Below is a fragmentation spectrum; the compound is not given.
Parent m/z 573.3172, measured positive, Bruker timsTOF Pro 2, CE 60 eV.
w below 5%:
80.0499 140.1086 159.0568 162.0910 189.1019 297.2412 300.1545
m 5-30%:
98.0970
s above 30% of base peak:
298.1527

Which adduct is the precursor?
[2M+Na]+
State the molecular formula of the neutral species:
C15H21N3O2
Assigned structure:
CC(=O)NC1(c2noc(C3CC=CC3)n2)CCCCC1
